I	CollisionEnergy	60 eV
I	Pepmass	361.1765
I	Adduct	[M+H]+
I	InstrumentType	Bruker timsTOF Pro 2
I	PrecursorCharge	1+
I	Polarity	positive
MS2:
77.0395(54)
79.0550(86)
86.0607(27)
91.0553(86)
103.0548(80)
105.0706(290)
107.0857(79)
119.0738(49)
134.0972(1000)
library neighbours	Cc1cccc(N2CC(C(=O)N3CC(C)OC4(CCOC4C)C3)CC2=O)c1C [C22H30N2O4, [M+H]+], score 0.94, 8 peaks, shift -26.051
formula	C19H24N2O5
fragments	134.0972 C9H12N+; 107.0857 C8H11+; 105.0706 C8H9+; 103.0548 C8H7+; 91.0553 C7H7+
diagnostic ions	77.0395 = phenyl
groups	carboxylic acid, amide, lactam, benzene ring, morpholine
smiles	Cc1cccc(N2CC(C(=O)N3CCOC(CC(=O)O)C3)CC2=O)c1C
